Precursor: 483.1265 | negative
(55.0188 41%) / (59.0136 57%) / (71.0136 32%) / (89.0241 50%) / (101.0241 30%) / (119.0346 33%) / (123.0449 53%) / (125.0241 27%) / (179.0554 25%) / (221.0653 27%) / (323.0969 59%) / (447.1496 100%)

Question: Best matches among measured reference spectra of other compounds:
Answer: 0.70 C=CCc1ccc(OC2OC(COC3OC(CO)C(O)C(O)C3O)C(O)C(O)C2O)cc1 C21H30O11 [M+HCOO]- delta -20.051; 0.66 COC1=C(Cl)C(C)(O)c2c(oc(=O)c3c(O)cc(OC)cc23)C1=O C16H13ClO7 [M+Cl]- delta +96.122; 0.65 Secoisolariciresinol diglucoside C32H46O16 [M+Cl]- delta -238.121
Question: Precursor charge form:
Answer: [M+Cl]-
Question: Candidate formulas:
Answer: C14H22F2N10O3S (+1.3 ppm), C19H28O12 (-2.2 ppm), C12H25F5N4O8 (-4.8 ppm); 121 CHNOPSFCl formulas within 5 ppm
Question: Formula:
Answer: C19H28O12
Question: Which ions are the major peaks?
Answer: 447.1496 C19H27O12-; 323.0969 C12H19O10-; 123.0449 C7H7O2-; 119.0346 C4H7O4-; 89.0241 C3H5O3-; 71.0136 C3H3O2-; 59.0136 C2H3O2-; 55.0188 C3H3O-
Question: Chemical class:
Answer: Organic oxygen compounds > Organooxygen compounds
Question: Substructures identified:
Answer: phenol, alcohol, glycoside, benzene ring
Question: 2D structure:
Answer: Cc1cc(O)cc(OC2OC(COC3OC(CO)C(O)C(O)C3O)C(O)C(O)C2O)c1
Question: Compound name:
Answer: Orcinol gentiobioside
Question: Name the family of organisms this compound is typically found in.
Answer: Hypoxidaceae
Question: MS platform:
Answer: Orbitrap ID-X, MSn scans merged into one pseudo-MS2
Question: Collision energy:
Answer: merged NCE 20/30/40/60
